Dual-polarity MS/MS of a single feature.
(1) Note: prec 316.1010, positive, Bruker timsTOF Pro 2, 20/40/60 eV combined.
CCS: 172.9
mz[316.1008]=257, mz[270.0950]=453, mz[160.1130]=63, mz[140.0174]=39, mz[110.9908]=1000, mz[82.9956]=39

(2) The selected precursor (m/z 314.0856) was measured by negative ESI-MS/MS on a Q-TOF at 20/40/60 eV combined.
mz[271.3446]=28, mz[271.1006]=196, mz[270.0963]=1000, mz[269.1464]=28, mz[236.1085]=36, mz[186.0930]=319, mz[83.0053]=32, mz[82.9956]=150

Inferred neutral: 315.0937 from 316.1010 as [M+H]+, 315.0929 from 314.0856 as [M-H]-
{"formula": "C17H17NO3S", "fragments": "from the [M+H]+ precursor, 270.0950 C16H16NOS+; 160.1130 C11H14N+; 140.0174 C6H6NOS+; 110.9908 C5H3OS+; 82.9956 C4H3S+", "smiles": "c1ccccc1C1(C(=O)O)CCN(C(=O)c2cccs2)CC1"}
